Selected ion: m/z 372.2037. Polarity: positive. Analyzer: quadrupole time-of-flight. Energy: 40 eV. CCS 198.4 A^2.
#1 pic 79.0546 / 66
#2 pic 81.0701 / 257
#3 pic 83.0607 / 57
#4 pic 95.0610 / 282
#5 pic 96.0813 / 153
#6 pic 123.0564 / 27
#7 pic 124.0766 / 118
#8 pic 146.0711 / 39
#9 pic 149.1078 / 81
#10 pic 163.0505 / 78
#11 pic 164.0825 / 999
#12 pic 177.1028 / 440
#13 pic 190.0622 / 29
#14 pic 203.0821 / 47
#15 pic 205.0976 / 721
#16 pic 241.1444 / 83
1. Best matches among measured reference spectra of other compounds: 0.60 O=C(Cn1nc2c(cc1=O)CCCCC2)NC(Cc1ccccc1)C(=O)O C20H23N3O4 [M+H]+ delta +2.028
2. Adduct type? [M+H]+
3. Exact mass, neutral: 371.1957
4. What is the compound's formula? C19H25N5O3
5. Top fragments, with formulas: 205.0976 C11H13N2O2+, 177.1028 C10H13N2O+, 164.0825 C8H10N3O+
6. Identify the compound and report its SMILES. C=CCNC(=O)C1(NC(=O)c2cc(Cn3cc(C)cn3)on2)CCCCC1
